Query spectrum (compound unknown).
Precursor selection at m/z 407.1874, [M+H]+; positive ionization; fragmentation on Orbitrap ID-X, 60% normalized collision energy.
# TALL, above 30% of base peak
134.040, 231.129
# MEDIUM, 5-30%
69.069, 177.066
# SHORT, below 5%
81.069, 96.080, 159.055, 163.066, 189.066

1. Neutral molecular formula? C23H23FN4O2
2. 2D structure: COc1ccc2c(=O)n(CC3CCN(Cc4ccc(C#N)cc4F)CC3)cnc2c1
3. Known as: 3-fluoro-4-({4-[(7-methoxy-4-oxo-3,4-dihydroquinazolin-3-yl)methyl]piperidin-1-yl}methyl)benzonitrile
